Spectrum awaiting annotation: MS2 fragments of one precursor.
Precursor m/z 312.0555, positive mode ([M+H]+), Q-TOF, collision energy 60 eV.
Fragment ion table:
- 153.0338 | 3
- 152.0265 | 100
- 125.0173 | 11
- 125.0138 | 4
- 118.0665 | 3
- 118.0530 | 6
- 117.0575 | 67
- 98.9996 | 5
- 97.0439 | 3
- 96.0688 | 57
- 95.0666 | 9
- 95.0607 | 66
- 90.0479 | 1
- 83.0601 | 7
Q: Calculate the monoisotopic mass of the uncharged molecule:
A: 311.0495
Q: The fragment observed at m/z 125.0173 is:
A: C5H5N2S+
Q: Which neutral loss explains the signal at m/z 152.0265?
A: C5H8N2O2S
Q: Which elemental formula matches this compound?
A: C13H14ClN3O2S
Q: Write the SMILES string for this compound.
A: Cc1c(S(=O)(=O)N2CCc3cc(Cl)ccc32)cnn1C
